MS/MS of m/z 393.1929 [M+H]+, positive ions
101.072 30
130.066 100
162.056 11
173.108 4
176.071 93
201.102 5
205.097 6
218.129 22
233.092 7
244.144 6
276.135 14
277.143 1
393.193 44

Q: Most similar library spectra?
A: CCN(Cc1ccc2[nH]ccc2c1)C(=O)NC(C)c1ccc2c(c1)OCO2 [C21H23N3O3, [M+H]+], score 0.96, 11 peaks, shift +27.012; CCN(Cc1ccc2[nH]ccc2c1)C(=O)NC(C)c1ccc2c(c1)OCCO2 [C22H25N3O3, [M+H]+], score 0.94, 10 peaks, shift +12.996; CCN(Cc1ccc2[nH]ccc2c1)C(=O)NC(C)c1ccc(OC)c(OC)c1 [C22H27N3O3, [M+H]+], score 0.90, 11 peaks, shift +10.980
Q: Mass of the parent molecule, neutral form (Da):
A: 392.1848
Q: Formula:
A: C22H24N4O3
Q: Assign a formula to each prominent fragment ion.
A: 176.071 C10H10NO2+, 130.066 C9H8N+, 101.072 C4H9N2O+
Q: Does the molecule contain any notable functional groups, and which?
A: lactam, urea, benzene ring, indole
Q: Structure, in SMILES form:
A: CCN(Cc1ccc2[nH]ccc2c1)C(=O)NC(C)c1ccc2c(c1)NC(=O)CO2
Q: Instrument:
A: Bruker timsTOF Pro 2
Q: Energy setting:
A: 20 eV
Q: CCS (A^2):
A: 191.5
